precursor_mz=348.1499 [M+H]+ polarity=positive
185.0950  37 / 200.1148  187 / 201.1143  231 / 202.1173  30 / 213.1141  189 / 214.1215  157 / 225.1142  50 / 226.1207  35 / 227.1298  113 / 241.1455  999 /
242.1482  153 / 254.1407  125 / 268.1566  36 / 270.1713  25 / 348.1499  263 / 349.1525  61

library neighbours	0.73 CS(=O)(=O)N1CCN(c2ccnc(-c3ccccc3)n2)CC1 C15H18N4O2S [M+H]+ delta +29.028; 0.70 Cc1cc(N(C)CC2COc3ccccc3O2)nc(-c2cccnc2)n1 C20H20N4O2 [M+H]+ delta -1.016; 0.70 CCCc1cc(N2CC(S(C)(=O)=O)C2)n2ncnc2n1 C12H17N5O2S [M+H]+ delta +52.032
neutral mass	347.1416
candidate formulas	C16H21N5O2S (+3.0 ppm), C13H19F2N5O4 (+6.1 ppm), C15H25NO6S (+6.8 ppm), C13H27F2NO3S2 (+7.4 ppm); 64 CHNOPSFCl formulas within 10 ppm
formula	C16H21N5O2S
name	4-(4-methanesulfonylpiperazin-1-yl)-5,6-dimethyl-2-(pyridin-3-yl)pyrimidine
smiles	Cc1nc(-c2cccnc2)nc(N2CCN(S(C)(=O)=O)CC2)c1C
instrument	Bruker timsTOF Pro 2
collision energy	40 eV
ccs	178.8
